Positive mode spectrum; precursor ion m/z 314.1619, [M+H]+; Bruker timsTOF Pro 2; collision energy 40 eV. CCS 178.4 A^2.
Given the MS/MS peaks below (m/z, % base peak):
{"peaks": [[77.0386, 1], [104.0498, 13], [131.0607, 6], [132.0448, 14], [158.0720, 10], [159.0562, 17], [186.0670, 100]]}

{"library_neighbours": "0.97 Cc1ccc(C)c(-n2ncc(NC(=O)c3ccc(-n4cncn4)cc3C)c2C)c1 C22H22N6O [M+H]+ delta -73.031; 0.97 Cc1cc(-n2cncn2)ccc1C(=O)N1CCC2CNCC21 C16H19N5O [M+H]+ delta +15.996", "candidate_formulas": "C16H19N5O2 (+2.4 ppm), C11H17F2N9 (-9.2 ppm), C10H24ClN5O4 (+9.4 ppm); 28 CHNOPSFCl formulas within 10 ppm", "formula": "C16H19N5O2", "groups": "amide; secondary amine; benzene ring; morpholine; pyrrolidine", "smiles": "Cc1cc(-n2cncn2)ccc1C(=O)N1CCOC2CNCC21"}
